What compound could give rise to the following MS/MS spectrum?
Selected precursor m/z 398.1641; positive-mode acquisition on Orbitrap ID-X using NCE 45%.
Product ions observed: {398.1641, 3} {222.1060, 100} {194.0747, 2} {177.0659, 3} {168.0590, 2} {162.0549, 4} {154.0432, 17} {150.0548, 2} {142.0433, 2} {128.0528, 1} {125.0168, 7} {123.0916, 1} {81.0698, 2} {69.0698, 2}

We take [M+H]+, so the intact neutral weighs 398.1641 - 1.0073 = 397.1568 Da.
53 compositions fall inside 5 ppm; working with C20H23N5O2S (-1.1 ppm; RDBE 12).
Explained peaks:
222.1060 C11H16N3S+, loss of C9H8N2O2
154.0432 C6H8N3S+, loss of C14H16N2O2
125.0168 C5H5N2S+, loss of C15H19N3O2
Solution: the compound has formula C20H23N5O2S and SMILES COc1ccc2c(=O)n(CC3CCN(c4nnc(C5CC5)s4)CC3)cnc2c1.
